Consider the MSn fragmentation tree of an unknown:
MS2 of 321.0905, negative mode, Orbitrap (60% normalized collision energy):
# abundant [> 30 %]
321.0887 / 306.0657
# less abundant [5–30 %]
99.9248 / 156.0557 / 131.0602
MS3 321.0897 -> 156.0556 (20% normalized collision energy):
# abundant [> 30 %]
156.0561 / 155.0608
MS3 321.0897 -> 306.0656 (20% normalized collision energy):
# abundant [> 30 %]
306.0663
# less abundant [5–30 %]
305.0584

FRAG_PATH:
C18H14ClN4- -(CH3)-> C17H11ClN4-
Adduct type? [M-H]-
Which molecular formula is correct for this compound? C18H15ClN4
Library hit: 7-chloro-8,10-dimethyl-3-phenyl-5,10-dihydropyridazino[3,4-b]quinoxaline
Suggested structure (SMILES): c12cc(Cl)c(C)cc1N(C)c1nnc(-c3ccccc3)cc1N2
